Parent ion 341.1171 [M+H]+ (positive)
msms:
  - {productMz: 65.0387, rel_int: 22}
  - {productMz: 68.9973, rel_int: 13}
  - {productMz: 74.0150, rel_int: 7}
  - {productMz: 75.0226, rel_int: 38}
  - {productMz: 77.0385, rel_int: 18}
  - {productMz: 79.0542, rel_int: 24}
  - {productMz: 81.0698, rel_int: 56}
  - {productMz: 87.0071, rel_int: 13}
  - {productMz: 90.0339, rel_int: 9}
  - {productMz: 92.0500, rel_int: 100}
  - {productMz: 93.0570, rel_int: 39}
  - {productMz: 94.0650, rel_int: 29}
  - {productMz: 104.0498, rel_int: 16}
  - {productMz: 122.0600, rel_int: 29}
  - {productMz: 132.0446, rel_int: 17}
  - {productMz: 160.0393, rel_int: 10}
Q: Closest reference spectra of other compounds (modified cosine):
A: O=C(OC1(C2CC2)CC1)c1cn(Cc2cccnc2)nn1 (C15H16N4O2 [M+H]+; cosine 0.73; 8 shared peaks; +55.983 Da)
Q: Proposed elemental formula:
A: C15H20N2O5S
Q: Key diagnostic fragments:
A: 77.0385 = phenyl
Q: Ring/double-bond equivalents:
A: 7
Q: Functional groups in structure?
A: carboxylic acid; amide; sulfonamide; benzene ring
Q: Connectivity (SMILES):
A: C(C(=O)O)(C(=O)Nc1cccc(S(=O)(=O)NC)c1)C1CCCC1
Q: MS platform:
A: Bruker timsTOF Pro 2
Q: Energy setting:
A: 60 eV
Q: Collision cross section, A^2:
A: 184.2
